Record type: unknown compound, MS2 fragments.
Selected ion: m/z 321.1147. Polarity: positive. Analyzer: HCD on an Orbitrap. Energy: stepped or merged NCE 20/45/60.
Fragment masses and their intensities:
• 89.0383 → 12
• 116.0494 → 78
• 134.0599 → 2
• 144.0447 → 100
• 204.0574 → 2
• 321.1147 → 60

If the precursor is [M+H]+, then M = 321.1147 - 1.0073 = 320.1074 Da.
formula_candidates=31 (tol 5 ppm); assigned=C18H13FN4O; error=+0.3 ppm; rdbe=14
My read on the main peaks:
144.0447 C9H6NO+, loss of C9H8FN3
116.0494 C8H6N+, loss of C10H8FN3O
89.0383 C7H5+, loss of C11H9FN4O
Annotation: Cc1c(C#N)cccc1C(=O)Nc1cn[nH]c1-c1ccccc1F, C18H13FN4O
